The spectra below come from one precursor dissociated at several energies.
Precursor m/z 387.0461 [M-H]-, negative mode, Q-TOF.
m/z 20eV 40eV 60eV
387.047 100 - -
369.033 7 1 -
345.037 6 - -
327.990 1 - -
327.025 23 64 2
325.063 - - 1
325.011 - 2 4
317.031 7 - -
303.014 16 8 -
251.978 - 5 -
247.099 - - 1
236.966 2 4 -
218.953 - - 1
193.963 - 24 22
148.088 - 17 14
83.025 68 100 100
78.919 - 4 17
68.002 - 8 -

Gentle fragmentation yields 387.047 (C17H16BrN4O2-) as the main ion, while stronger fragmentation makes 83.025 (C3H3N2O-) the main ion.
FORMULA: C17H17BrN4O2
SMILES: Cc1nc(C2(NC(=O)c3cc4ccc(Br)cc4[nH]3)CCCC2)no1
